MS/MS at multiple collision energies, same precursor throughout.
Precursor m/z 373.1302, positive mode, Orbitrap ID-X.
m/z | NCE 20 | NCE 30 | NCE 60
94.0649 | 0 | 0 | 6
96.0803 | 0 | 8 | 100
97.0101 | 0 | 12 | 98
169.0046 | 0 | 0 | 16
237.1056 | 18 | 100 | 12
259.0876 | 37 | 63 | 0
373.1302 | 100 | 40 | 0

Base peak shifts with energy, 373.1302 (C16H22N4NaO3S+) first, then 96.0803 (C6H10N+) at the top of the ramp.
ADDUCT: [M+Na]+
FRAGMENTS: 259.0876 C12H16N2NaOS+, 237.1056 C12H17N2OS+, 97.0101 C5H5S+, 96.0803 C6H10N+
FORMULA: C16H22N4O3S
SMILES: c1(C2CCCCN2CC(=O)NCc2cccs2)nc(COC)no1
